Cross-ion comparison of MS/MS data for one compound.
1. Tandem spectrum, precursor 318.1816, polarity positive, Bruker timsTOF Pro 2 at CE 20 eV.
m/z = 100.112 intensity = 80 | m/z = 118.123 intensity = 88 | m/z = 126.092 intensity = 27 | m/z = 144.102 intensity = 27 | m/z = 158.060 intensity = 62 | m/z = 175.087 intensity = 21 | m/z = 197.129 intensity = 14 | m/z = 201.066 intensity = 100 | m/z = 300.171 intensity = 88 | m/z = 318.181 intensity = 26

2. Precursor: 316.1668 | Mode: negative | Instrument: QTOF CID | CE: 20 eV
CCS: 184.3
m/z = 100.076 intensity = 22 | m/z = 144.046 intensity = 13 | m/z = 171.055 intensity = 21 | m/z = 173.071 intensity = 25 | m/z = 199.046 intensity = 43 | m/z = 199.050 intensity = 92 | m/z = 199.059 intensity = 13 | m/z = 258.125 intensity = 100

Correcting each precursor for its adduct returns 317.1743 from 318.1816 as [M+H]+, 317.1741 from 316.1668 as [M-H]-.
formula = C17H23N3O3
fragments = from the [M-H]- precursor, 258.125 C14H16N3O2-, 199.050 C11H7N2O2-, 173.071 C10H9N2O-, 171.055 C10H7N2O-, 100.076 C5H10NO-
name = 3-ethyl-3-(2-hydroxy-2-methylpropyl)-1-[(2-phenyl-1,3-oxazol-4-yl)methyl]urea
smiles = C(C)(C)(O)CN(CC)C(=O)NCc1coc(-c2ccccc2)n1
